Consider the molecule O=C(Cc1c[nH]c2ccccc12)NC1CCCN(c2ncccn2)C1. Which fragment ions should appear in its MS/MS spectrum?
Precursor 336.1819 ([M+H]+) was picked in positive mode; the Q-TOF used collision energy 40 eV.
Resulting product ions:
**> 30 %** 130.065 [C9H8N+] 162.103 [C9H12N3+]
**5–30 %** 108.056 [C5H6N3+] 134.072 [C7H8N3+]
**≤ 5 %** 158.061 [C10H8NO+]
